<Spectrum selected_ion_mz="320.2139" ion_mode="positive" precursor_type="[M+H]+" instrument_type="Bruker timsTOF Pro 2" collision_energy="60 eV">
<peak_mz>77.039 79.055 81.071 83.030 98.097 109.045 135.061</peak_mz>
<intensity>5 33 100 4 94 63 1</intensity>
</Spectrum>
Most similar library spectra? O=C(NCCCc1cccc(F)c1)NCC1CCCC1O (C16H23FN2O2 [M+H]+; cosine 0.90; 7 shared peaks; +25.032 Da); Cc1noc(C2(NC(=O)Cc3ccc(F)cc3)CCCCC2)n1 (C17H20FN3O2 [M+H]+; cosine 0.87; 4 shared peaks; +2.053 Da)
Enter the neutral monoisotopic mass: 319.2060
Composition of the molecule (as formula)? C18H26FN3O
Can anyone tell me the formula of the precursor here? C18H27FN3O+
Fragment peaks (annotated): 109.045 C7H6F+, 98.097 C6H12N+, 81.071 C6H9+
Q: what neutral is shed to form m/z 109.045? C11H21N3O
Give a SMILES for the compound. NC1CCCCC1NC(=O)NC1CCC(c2cccc(F)c2)C1
